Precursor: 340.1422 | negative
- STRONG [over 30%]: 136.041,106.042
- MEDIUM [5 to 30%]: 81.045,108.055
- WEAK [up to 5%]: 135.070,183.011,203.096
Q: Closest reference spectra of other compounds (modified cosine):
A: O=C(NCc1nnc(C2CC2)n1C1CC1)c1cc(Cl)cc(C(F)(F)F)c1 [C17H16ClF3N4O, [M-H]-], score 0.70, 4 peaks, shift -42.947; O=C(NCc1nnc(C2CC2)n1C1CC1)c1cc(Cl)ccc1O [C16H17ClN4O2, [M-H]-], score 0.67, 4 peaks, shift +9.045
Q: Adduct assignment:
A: [M-H]-
Q: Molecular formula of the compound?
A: C17H19N5O3
Q: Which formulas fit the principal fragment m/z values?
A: 136.041 C7H6NO2-; 108.055 C5H6N3-; 106.042 C5H4N3-
Q: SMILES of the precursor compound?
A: Cc1cc([N+](=O)[O-])ccc1C(=O)NCc1nnc(C2CC2)n1C1CC1
Q: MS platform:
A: Bruker timsTOF Pro 2
Q: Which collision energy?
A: 60 eV
Q: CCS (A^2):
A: 185.5
